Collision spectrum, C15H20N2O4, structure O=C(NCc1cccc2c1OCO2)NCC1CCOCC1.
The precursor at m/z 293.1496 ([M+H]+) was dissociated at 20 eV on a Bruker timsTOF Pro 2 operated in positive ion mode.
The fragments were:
over 30%:
99.082 [C6H11O+],116.108 [C6H14NO+],135.045 [C8H7O2+]
5 to 30%:
152.072 [C8H10NO2+],293.151 [C15H21N2O4+]
up to 5%:
142.087 [C7H12NO2+]
Collision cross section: 165.9
